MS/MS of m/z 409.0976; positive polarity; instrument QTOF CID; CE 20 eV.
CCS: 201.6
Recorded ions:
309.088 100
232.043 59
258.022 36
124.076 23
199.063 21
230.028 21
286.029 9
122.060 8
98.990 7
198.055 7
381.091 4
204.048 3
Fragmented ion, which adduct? [M+H]+
Write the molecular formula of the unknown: C20H16N4O4S
In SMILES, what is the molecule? COc1ccc(NC(=O)c2oc3ccccc3c2NC(=O)c2snnc2C)cc1
